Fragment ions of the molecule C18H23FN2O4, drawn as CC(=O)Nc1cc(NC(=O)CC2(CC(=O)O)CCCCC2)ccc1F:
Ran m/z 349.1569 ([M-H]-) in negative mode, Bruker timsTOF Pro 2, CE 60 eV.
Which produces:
104.037 ... 44 / 125.052 ... 100 [C6H6FN2-] / 132.033 ... 19 [C7H4N2O-] / 137.098 ... 7 [C9H13O-] / 146.048 ... 17 [C8H6N2O-] / 147.056 ... 86 [C8H7N2O-] / 167.063 ... 25 [C8H8FN2O-] / 173.035 ... 11 [C9H5N2O2-]
CCS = 269.3
